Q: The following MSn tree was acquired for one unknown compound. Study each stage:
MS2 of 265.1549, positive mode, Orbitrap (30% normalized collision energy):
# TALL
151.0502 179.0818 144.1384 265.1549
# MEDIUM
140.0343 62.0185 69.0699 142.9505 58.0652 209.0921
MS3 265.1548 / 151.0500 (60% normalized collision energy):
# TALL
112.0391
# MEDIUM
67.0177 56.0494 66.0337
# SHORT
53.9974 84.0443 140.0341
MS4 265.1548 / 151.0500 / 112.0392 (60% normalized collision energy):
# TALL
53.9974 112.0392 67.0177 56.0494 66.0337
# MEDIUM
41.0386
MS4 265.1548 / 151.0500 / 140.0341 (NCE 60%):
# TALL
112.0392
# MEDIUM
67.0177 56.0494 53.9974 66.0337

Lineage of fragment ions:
C14H21N2O3+, minus C7H14O gives C7H7N2O2+, minus C2HN gives C5H6NO2+
{"adduct": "[M+H]+", "formula": "C14H20N2O3", "smiles": "CC(C)C1CN(C(=O)c2ncccc2O)CCCO1"}
